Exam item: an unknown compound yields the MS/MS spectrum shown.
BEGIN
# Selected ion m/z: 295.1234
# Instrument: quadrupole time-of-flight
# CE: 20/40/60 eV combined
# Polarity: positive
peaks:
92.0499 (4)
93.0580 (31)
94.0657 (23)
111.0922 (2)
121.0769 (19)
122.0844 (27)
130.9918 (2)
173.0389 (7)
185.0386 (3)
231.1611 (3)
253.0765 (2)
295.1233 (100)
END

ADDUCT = [M+H]+
NEUTRAL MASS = 294.1150
PRECURSOR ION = C13H19N4O2S+
FRAGMENTS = 173.0389 C6H9N2O2S+; 122.0844 C7H10N2+; 121.0769 C7H9N2+; 94.0657 C6H8N+; 93.0580 C6H7N+; 92.0499 C6H6N+
FORMULA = C13H18N4O2S
RDBE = 7
GROUPS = aniline nitrogen; sulfonamide; pyridine; imidazole
NAME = N-methyl-N-(6-methylpyridin-2-yl)-1-(propan-2-yl)-1H-imidazole-4-sulfonamide
SMILES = n1cn(C(C)C)cc1S(=O)(=O)N(C)c1cccc(C)n1
